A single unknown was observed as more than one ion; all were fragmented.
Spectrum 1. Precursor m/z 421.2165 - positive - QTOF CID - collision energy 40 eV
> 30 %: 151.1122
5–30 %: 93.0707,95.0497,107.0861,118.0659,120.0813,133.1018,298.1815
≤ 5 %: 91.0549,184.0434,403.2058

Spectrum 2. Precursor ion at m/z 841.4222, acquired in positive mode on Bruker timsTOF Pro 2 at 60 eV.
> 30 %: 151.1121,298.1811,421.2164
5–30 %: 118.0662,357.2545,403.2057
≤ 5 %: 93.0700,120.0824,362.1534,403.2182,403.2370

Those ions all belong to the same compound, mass 420.2092 from 421.2165 as [M+H]+, 420.2075 from 841.4222 as [2M+H]+.
1. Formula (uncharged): C22H32N2O4S
2. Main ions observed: from the [M+H]+ precursor, 298.1815 C19H24NO2+; 151.1122 C10H15O+; 120.0813 C8H10N+; 107.0861 C8H11+; 93.0707 C7H9+
3. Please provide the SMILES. C12CC3CC(O)(C1)CC(C(=O)NCc1ccccc1CS(=O)(=O)NC(C)C)(C3)C2
